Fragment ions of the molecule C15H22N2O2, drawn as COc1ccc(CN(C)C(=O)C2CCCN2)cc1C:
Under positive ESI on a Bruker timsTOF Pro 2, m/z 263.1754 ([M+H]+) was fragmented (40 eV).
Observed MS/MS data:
91.055 11 C7H7+
105.070 3 C8H9+
119.050 4 C8H7O+
120.057 6 C8H8O+
135.081 100 C9H11O+
CCS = 168.0
